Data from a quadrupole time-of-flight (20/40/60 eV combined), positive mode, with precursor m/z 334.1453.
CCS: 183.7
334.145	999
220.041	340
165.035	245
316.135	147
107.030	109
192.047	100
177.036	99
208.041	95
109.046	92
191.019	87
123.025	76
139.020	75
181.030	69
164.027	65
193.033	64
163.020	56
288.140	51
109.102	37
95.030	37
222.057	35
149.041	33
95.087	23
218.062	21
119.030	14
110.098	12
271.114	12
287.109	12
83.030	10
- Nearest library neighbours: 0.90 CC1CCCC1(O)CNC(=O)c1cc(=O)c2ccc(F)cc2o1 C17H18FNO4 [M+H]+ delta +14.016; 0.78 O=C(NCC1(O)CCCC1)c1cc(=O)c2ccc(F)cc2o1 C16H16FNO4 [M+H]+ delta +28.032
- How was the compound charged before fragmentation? [M+H]+
- Anyone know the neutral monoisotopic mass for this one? 333.1376
- Which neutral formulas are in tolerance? C18H20FNO4 (+1.2 ppm), C11H25FNO7P (+8.3 ppm), C13H26F3NOS2 (-8.3 ppm); 51 CHNOPSFCl formulas within 10 ppm
- Write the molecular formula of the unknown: C18H20FNO4
- Which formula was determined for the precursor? C18H21FNO4+
- Main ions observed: 316.135 C18H19FNO3+; 220.041 C11H7FNO3+; 165.035 C9H6FO2+
- Which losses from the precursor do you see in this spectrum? H2O (water) to 316.135
- Which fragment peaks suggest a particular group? 109.046 = fluorobenzyl
- Library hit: 7-fluoro-N-[(1-hydroxy-2,2-dimethylcyclopentyl)methyl]-4-oxo-4H-chromene-2-carboxamide
- Compound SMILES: CC1(C)CCCC1(O)CNC(=O)c1cc(=O)c2ccc(F)cc2o1
